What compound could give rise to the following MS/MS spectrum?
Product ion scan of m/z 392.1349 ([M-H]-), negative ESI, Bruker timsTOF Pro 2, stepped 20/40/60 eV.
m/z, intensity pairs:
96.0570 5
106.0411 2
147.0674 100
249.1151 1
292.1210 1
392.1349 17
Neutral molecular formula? C18H18F3N5O2
Putative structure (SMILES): Cc1cc2nccc(NC(=O)NCc3ccc(COCC(F)(F)F)cc3)n2n1
